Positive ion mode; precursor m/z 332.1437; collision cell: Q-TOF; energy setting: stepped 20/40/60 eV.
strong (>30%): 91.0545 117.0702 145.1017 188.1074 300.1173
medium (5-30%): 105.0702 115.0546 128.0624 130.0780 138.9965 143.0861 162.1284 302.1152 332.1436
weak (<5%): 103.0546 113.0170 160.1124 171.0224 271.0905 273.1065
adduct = [M+H]+
neutral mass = 331.1354
formula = C17H21N3O2S
neutral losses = CH4O (methanol) to 300.1173
smiles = COCc1csc(NC(=O)N2CCC(Cc3ccccc3)C2)n1
